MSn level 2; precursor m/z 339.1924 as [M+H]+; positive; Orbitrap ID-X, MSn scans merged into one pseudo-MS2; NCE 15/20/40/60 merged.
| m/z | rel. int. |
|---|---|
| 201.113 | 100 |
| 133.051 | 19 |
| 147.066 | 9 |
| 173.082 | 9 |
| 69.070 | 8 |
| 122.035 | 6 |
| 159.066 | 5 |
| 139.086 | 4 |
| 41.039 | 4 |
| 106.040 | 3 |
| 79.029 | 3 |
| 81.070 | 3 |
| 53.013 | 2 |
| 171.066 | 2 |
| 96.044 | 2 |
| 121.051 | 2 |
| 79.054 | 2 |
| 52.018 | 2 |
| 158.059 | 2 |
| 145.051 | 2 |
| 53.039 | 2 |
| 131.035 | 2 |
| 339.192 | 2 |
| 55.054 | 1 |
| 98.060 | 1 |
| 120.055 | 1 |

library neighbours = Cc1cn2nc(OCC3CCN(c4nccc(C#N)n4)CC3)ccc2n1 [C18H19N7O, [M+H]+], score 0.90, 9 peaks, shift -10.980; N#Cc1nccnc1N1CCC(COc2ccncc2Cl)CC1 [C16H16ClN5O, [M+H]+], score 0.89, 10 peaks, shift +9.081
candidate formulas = C18H22N6O (-1.1 ppm), C23H24F2 (+1.5 ppm), C15H31O6P (-2.1 ppm); 18 CHNOPSFCl formulas within 5 ppm
formula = C18H22N6O
precursor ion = C18H23N6O+
fragments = 201.113 C11H13N4+; 173.082 C9H9N4+; 159.066 C8H7N4+; 147.066 C7H7N4+; 139.086 C7H11N2O+; 133.051 C6H5N4+; 69.070 C5H9+; 41.039 C3H5+
name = 2-(4-{[(2,5,6-trimethylpyrimidin-4-yl)oxy]methyl}piperidin-1-yl)pyrimidine-4-carbonitrile
smiles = Cc1nc(C)c(C)c(OCC2CCN(c3nccc(C#N)n3)CC2)n1
